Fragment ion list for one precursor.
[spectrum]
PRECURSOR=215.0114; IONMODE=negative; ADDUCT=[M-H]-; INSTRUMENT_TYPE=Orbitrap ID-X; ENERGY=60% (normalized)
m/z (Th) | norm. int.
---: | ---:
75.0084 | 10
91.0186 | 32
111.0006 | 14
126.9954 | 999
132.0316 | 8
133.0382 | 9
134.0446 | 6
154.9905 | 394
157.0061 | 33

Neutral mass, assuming [M-H]-: 215.0114 + 1.0073 = 216.0187 Da.
Elemental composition C9H9ClO4 (-1.2 ppm, RDBE 5), picked from 9 formulas within 5 ppm.
The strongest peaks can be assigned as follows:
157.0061 C7H6ClO2-, loss of C2H2O2
154.9905 C7H4ClO2-, loss of acetic acid (C2H4O2)
126.9954 C6H4ClO-, loss of C3H4O3
91.0186 C6H3O-, loss of C3H5ClO3
Fragmentation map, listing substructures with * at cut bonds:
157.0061 *Oc1ccc(Cl)cc1CO
154.9905 *Oc1ccc(Cl)cc1CO
126.9954 *Oc1ccc(Cl)cc1*
The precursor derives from Cloxyfonac (C9H9ClO4), SMILES O=C(O)COc1ccc(Cl)cc1CO.
Class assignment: Phenoxyacetic acid derivatives
